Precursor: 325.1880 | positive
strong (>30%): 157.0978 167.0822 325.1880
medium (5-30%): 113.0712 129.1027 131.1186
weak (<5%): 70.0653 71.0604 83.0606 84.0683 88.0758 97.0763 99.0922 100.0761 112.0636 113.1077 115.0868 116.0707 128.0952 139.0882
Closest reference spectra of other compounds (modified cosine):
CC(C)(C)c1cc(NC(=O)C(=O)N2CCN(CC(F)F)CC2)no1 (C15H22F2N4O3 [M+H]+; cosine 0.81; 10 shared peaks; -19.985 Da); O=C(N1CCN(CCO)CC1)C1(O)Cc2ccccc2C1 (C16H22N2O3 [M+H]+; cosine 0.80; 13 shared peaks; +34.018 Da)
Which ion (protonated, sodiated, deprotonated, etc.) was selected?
[M+H]+
Neutral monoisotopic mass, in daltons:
324.1798
Molecular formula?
C15H24N4O4
Elemental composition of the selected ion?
C15H25N4O4+
Functional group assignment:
amide; alcohol; tertiary amine; piperazine
Give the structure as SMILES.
CC(C)(C)c1cc(NC(=O)C(=O)N2CCN(CCO)CC2)no1
Instrument:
Bruker timsTOF Pro 2
Collision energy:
stepped 20/40/60 eV
Collision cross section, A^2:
181.7
